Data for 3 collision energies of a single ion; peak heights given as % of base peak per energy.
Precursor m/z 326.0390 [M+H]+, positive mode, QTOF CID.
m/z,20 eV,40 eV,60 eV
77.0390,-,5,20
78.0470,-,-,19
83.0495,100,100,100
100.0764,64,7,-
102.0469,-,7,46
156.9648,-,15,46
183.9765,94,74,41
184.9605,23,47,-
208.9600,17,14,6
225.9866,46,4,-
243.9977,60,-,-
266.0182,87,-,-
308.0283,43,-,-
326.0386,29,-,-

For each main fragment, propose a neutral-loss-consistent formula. 308.0283 C14H15BrNO2+, 266.0182 C12H13BrNO+, 243.9977 C9H11BrNO2+, 225.9866 C9H9BrNO+, 208.9600 C9H6BrO+, 183.9765 C7H7BrN+, 156.9648 C6H6Br+, 102.0469 C8H6+. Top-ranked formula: C14H16BrNO3. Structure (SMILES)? CC1CC1C(=O)NC(CC(=O)O)c1cccc(Br)c1. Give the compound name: 3-(3-bromophenyl)-3-[(2-methylcyclopropyl)formamido]propanoic acid.
